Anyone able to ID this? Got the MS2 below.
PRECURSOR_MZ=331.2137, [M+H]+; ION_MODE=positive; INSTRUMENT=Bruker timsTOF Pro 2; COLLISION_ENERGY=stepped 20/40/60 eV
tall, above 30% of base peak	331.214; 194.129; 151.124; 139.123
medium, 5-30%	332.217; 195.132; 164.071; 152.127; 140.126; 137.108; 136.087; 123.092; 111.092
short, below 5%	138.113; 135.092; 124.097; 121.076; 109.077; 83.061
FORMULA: C18H26N4O2
SMILES: n1c(CC)c(CNC(=O)N2CCCc3occc3C2)c(CC)n1C
